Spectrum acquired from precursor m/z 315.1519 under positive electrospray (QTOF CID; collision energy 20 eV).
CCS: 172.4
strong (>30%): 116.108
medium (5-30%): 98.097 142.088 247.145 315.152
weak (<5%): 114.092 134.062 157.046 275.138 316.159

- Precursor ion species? [M+H]+
- Determine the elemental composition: C15H20F2N2O3
- Which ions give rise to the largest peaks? 142.088 C7H12NO2+, 116.108 C6H14NO+, 98.097 C6H12N+
- Please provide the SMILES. CC1CN(C(=O)NCc2cccc(OC(F)F)c2)CC(C)O1
